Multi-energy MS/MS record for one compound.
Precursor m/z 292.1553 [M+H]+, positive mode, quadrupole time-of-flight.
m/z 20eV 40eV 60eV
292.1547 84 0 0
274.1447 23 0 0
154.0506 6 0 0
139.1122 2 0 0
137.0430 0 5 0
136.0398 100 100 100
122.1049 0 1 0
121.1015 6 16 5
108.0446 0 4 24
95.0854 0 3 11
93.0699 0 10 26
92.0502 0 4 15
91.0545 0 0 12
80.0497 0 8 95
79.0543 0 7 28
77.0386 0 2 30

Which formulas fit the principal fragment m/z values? 274.1447 C16H20NO3+; 136.0398 C7H6NO2+; 121.1015 C9H13+; 108.0446 C6H6NO+; 95.0854 C7H11+; 93.0699 C7H9+; 92.0502 C6H6N+; 91.0545 C7H7+. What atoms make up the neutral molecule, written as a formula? C16H21NO4. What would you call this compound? 4-(3-cyclohexylpropanamido)-2-hydroxybenzoic acid. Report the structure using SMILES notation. O=C(CCC1CCCCC1)Nc1ccc(C(=O)O)c(O)c1.
